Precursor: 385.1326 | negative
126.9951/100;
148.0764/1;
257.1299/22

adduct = [M-H]-
formula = C21H23ClN2O3
rdbe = 11
smiles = O=C(c1cc2c([nH]c1=O)CCCC2)N1CCCC(Oc2ccccc2Cl)C1
instrument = Bruker timsTOF Pro 2
collision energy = 40 eV
ccs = 193.8
